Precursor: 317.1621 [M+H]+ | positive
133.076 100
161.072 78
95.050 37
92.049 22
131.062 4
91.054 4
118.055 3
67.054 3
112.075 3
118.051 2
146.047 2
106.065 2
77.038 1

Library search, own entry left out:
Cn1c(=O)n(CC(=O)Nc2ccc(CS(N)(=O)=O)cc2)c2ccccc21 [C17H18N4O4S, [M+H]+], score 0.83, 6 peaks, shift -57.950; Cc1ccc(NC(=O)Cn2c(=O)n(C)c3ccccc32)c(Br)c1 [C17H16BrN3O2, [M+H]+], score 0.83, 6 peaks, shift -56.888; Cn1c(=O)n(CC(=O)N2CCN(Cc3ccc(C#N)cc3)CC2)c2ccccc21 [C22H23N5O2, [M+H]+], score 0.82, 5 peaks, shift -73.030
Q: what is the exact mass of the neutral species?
316.1535
Neutral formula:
C16H20N4O3
Precursor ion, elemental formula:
C16H21N4O3+
Annotation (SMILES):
Cn1c(=O)n(CC(=O)NC2CCCC2C(N)=O)c2ccccc21
Instrument:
Bruker timsTOF Pro 2
Collision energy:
60 eV
